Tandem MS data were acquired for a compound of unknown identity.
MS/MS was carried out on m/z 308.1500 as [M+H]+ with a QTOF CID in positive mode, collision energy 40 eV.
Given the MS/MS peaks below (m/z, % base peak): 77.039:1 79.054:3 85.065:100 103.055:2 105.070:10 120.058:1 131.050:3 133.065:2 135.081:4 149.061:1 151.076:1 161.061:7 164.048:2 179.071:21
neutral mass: 307.1420
precursor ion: C16H22NO5+
formula: C16H21NO5
rdbe: 7
groups: carboxylic acid, amide, methoxy, benzene ring
smiles: COc1cc(C(=O)O)ccc1CCNC(=O)C1(C)CCCO1
